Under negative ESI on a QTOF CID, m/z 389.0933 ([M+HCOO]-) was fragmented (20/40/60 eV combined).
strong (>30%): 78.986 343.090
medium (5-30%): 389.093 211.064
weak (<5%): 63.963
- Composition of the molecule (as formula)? C15H21ClN2O3S
- Major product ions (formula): 343.090 C15H20ClN2O3S-, 211.064 C10H12ClN2O-, 78.986 CH3O2S-
- Characteristic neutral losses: CH2O2 (formic acid from the adduct) to 343.090
- Structural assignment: N1(C(=O)NCCCc2ccc(Cl)cc2)CCC(S(C)(=O)=O)C1
